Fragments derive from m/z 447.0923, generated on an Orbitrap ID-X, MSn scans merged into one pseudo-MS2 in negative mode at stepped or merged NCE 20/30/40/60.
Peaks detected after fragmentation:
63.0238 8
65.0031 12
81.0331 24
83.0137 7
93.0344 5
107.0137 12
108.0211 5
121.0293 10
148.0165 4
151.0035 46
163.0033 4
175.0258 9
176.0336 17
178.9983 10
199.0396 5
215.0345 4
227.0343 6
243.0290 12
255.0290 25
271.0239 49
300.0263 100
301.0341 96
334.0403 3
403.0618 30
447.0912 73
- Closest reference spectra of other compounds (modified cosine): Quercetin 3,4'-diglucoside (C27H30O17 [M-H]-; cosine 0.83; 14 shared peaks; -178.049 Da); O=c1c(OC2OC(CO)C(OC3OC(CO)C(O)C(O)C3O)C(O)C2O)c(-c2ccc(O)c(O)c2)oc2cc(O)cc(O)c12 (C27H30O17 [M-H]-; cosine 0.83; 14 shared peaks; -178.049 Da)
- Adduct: [M-H]-
- Exact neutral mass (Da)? 448.1006
- Composition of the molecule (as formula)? C21H20O11
- Which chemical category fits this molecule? Flavonoid glycosides
- Compound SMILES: CC1OC(Oc2c(-c3ccc(O)c(O)c3)oc3cc(O)cc(O)c3c2=O)C(O)C(O)C1O
- Best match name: quercitrin
